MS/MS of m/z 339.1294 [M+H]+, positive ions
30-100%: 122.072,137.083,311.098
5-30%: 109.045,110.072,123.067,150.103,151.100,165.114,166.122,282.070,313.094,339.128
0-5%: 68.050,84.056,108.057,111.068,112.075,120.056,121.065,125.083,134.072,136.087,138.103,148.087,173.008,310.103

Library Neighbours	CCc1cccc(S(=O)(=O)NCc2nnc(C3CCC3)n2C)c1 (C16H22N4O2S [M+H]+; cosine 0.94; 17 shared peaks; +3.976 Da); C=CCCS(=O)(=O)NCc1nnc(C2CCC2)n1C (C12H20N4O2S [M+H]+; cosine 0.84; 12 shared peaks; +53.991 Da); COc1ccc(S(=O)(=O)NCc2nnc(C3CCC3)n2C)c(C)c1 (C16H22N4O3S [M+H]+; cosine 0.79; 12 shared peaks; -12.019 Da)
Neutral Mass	338.1213
Candidate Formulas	C15H16F6N2 (+1.1 ppm), C10H14F4N8O (-1.6 ppm), C15H19FN4O2S (+2.5 ppm), C9H19ClF4N6O (-7.0 ppm); 72 CHNOPSFCl formulas within 10 ppm
Formula	C15H19FN4O2S
Neutral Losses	C2H4 (ethylene) to 311.098
Diagnostic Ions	109.045 = fluorobenzyl
Smiles	c1cc(F)c(C)c(S(=O)(=O)NCc2nnc(C3CCC3)n2C)c1
Name	N-[(5-cyclobutyl-4-methyl-4H-1,2,4-triazol-3-yl)methyl]-3-fluoro-2-methylbenzene-1-sulfonamide
Instrument	Bruker timsTOF Pro 2
Collision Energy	40 eV
Ccs	178.2
